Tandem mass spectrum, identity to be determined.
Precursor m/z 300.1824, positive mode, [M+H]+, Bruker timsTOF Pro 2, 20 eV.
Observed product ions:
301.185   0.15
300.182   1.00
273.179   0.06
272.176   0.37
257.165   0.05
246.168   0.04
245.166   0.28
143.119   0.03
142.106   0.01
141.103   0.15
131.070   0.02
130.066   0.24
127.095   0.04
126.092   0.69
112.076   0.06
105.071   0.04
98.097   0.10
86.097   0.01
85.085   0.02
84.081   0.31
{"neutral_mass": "299.1746", "precursor_ion": "C16H22N5O+", "fragments": "126.092 C7H12NO+; 112.076 C6H10NO+; 105.071 C8H9+; 98.097 C6H12N+; 84.081 C5H10N+", "diagnostic_ions": "84.081 = tetrahydropyridinium (piperidine type)", "formula": "C16H21N5O", "rdbe": "9", "groups": "amide; benzene ring; piperidine", "smiles": "Cc1ccccc1Cc1nnn(CC(=O)N2CCCCC2)n1"}
